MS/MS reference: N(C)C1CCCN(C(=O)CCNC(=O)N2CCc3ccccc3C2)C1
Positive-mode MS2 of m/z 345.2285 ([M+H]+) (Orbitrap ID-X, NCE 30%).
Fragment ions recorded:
212.139 / 100 C10H18N3O2+, 134.096 / 39 C9H12N+, 181.097 / 29 C9H13N2O2+, 84.081 / 11 C5H10N+, 231.113 / 10 C13H15N2O2+, 160.076 / 4 C10H10NO+, 115.123 / 3 C6H15N2+, 169.134 / 2 C9H17N2O+
